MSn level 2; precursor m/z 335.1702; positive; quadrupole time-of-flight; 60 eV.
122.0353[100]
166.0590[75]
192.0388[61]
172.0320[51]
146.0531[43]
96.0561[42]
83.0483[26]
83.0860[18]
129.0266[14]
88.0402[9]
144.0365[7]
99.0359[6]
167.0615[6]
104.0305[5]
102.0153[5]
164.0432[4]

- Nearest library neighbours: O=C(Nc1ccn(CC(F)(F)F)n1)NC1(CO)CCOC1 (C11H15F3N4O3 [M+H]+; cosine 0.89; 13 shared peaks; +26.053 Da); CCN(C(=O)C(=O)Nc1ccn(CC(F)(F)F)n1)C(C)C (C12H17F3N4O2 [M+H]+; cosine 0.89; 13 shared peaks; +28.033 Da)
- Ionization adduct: [M+H]+
- Formulas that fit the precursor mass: C12H26F3N2O3P (-1.2 ppm), C14H21F3N4O2 (+3.8 ppm), C9H22ClF3N8 (+6.3 ppm), C19H21F3N2 (-8.3 ppm); 35 CHNOPSFCl formulas within 10 ppm
- MolecularFormula: C14H21F3N4O2
- Label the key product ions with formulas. 192.0388 C6H5F3N3O+, 172.0320 C6H4F2N3O+, 166.0590 C5H7F3N3+, 122.0353 C5H4N3O+, 96.0561 C4H6N3+, 88.0402 C3H6NO2+, 83.0860 C6H11+, 83.0483 C5H7O+
- Calc. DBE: 5
- What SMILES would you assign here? O=C(Nc1ccn(CC(F)(F)F)n1)N(CCO)C1CCCCC1
- Proposed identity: 1-cyclohexyl-1-(2-hydroxyethyl)-3-[1-(2,2,2-trifluoroethyl)-1H-pyrazol-3-yl]urea
